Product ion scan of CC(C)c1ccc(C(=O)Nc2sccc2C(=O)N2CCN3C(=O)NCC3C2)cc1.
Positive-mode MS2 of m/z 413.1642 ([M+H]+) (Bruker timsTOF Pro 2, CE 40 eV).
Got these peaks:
91.0545: 0.03; 119.0861: 0.03; 142.0978: 0.53; 147.0809: 1.00; 272.0740: 0.22
